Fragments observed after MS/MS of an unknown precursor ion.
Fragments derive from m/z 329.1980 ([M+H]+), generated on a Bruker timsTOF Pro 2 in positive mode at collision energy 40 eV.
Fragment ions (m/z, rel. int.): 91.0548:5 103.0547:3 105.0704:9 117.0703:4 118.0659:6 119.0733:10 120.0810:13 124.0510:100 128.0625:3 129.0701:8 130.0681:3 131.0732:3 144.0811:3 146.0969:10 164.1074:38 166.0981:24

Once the [M+H]+ adduct is accounted for, M = 329.1980 - 1.0073 = 328.1907 Da.
Entry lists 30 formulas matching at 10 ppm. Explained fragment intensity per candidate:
C15H25FN4O3 -1.1 ppm, 94%
C18H24N4O2 +2.4 ppm, 99%
C13H25ClN8 +5.0 ppm, 93%
C11H21FN10O +7.1 ppm, 99%
C15H28N4O2S -7.8 ppm, 93%
Coverage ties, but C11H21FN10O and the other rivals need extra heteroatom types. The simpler C18H24N4O2 is right (+2.4 ppm; RDBE 9).
The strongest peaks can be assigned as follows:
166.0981 C8H12N3O+, loss of C10H13NO
164.1074 C10H14NO+, loss of C8H11N3O
146.0969 C10H12N+, loss of C8H13N3O2
124.0510 C5H6N3O+, loss of C13H19NO
120.0810 C8H10N+, loss of C10H15N3O2
Fragments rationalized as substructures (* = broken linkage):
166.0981 *C(=O)Nc1cc(C)n(C(C)C)n1
164.1074 *N1CCOC(c2ccccc2)C1
124.0510 *C(=O)Nc1cc(C)n(*)n1
Conclusion: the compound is Cc1cc(NC(=O)N2CCOC(c3ccccc3)C2)nn1C(C)C, formula C18H24N4O2.
